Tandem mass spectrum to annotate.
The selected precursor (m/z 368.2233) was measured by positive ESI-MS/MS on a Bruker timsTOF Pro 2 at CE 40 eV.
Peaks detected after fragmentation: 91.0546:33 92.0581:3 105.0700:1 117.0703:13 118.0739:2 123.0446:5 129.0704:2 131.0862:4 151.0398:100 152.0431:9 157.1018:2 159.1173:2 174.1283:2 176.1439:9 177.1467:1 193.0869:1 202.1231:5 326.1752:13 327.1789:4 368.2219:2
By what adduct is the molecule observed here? [M+H]+
Mass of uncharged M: 367.2147
Which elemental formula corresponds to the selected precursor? C23H30NO3+
Exercise: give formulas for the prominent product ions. 326.1752 C20H24NO3+, 202.1231 C13H16NO+, 176.1439 C12H18N+, 151.0398 C8H7O3+, 131.0862 C10H11+, 123.0446 C7H7O2+, 117.0703 C9H9+, 91.0546 C7H7+
Peak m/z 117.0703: C9H9+
Mass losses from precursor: C3H6 (propene) to 326.1752
Which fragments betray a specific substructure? 91.0546 = benzyl/tropylium
Deduce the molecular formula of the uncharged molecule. C23H29NO3
How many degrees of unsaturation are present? 10
Does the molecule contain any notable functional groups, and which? amide; methoxy; benzene ring; piperidine
Structure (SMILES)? COc1cc(C(=O)N2CCC(Cc3ccccc3)CC2)ccc1OC(C)C
